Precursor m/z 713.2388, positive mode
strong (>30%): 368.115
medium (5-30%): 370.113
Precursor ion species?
[2M+Na]+
Empirical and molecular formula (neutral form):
C18H20ClN3O2
Give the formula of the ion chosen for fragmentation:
C36H40Cl2N6NaO4+
Instrument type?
Bruker timsTOF Pro 2
Collision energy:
40 eV
CCS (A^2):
256.7
